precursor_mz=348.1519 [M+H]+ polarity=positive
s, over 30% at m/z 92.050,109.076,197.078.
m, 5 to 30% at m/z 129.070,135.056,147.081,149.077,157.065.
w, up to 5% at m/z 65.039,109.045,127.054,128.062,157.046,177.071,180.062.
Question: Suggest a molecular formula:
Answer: C18H19F2N3O2
Question: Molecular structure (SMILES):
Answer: O=C(NCc1ccccn1)NC1CCCc2cc(OC(F)F)ccc21
Question: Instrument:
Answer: Bruker timsTOF Pro 2
Question: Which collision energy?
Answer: 40 eV
Question: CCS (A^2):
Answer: 179.8
